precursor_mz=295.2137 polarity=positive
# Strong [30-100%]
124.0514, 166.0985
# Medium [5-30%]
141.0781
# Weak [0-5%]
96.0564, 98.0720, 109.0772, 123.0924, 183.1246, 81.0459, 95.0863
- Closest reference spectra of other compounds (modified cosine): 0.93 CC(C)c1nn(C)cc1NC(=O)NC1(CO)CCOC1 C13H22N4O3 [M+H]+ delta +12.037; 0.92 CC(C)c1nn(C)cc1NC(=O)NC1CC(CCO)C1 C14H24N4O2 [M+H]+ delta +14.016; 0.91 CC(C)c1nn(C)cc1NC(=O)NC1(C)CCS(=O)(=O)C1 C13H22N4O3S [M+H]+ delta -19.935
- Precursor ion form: [M+H]+
- what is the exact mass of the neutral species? 294.2056
- Chemical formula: C15H26N4O2
- Which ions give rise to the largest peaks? 166.0985 C8H12N3O+; 141.0781 C5H9N4O+; 124.0514 C5H6N3O+
- Can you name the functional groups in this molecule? urea, pyrazole
- Please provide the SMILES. CCC1(NC(=O)Nc2cn(C)nc2C(C)C)CCOCC1
- MS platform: Bruker timsTOF Pro 2
- Energy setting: 40 eV
